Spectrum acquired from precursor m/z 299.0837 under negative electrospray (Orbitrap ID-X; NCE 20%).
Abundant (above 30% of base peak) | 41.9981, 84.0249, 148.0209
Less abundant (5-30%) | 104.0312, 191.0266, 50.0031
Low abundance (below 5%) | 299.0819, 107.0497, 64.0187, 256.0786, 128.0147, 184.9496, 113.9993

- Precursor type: [M-H]-
- Formulas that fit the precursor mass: C9H21N2O5PS (+0.3 ppm), C9H19ClFN4O2P (-2.8 ppm), C13H14F2N2O4 (-4.0 ppm); 26 CHNOPSFCl formulas within 5 ppm
- Best-fit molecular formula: C13H14F2N2O4
- Observed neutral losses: CHNO (isocyanic acid) to 256.0786
- Resolved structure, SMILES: NC(=O)C(F)(F)C1(O)CN(C(=O)OCc2ccccc2)C1
